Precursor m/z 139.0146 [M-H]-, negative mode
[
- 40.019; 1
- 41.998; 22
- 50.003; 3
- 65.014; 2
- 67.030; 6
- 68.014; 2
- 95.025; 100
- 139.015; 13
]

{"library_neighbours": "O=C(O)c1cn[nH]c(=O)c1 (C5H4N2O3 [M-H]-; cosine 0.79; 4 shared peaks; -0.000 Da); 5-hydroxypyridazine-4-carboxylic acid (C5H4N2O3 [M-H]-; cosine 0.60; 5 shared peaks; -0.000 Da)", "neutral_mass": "140.0222", "formula": "C5H4N2O3", "diagnostic_ions": "41.998 = cyanate", "class": "Pyrazines", "smiles": "C(=O)(O)c1c[nH]c(=O)cn1", "instrument": "Orbitrap ID-X, MSn scans merged into one pseudo-MS2", "collision_energy": "merged NCE 20/30/40/60"}
